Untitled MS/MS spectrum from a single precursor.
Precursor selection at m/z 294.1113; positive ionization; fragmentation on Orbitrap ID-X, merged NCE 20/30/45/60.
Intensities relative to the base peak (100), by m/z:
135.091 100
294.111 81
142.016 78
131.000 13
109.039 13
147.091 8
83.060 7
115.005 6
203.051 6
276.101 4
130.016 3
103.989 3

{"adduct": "[M+H]+", "neutral_mass": "293.1043", "precursor_ion": "C13H17ClN5O+", "fragments": "276.101 C13H15ClN5+; 147.091 C9H11N2+; 142.016 C5H5ClN3+; 135.091 C8H11N2+; 130.016 C4H5ClN3+; 115.005 C4H4ClN2+; 109.039 C5H5N2O+; 83.060 C4H7N2+", "formula": "C13H16ClN5O", "groups": "alcohol, aniline nitrogen, piperidine, pyrazole, pyrimidine, aryl chloride", "smiles": "Cn1nccc1C1(O)CCN(c2ncncc2Cl)CC1"}
